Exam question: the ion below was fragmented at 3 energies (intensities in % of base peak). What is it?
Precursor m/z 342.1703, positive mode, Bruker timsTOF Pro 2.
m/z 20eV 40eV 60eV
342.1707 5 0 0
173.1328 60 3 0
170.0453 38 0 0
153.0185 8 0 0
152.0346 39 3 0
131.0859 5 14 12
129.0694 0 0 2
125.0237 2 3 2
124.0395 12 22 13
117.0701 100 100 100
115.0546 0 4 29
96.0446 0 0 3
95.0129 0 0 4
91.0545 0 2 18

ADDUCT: [M+H]+
FORMULA: C20H23NO4
SMILES: CC(C)C1CCc2ccccc2C1NC(=O)c1ccoc1CC(=O)O
NAME: 2-(3-{[2-(propan-2-yl)-1,2,3,4-tetrahydronaphthalen-1-yl]carbamoyl}furan-2-yl)acetic acid
